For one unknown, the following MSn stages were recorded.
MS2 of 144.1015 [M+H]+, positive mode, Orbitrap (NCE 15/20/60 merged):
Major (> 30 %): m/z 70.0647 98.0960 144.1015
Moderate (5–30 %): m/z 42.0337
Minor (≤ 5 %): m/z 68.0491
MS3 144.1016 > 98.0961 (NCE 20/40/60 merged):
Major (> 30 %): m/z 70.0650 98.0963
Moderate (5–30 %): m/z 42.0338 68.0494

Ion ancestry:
C7H14NO2+ -(CH2O2)-> C6H12N+
{"formula": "C7H13NO2", "class": "Carboxylic acids and derivatives", "np_class": "Alkaloids; Ornithine alkaloids", "smiles": "CN1CCCCC1C(=O)O", "name": "1-Methylpiperidine-2-carboxylic acid"}
